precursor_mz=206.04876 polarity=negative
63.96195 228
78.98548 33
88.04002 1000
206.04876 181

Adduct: [M-H]-
Candidate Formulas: C10H10ClN3 (-1.4 ppm), C7H13NO4S (-2.4 ppm), C5H7F2N5O2 (-3.6 ppm), C8H14FNS2 (+4.2 ppm); 5 CHNOPSFCl formulas within 5 ppm
Formula: C7H13NO4S
Precursor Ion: C7H12NO4S-
Fragments: 88.04002 C3H6NO2-, 78.98548 CH3O2S-, 63.96195 O2S-
Groups: carboxylic acid; sulfone; tertiary amine
Smiles: CN(CC(=O)O)C1CCS(=O)(=O)C1
Instrument: Orbitrap ID-X
Collision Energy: NCE 15/20/60 merged
